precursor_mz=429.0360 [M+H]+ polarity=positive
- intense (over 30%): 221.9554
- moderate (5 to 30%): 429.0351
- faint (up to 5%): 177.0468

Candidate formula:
C19H14BrFN4O2
Which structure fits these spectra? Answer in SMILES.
O=C(NCc1nc(Cc2ccccc2F)no1)c1cc2cc(Br)ccc2[nH]1
MS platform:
Bruker timsTOF Pro 2
Which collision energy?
20 eV
Collision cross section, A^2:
194.4
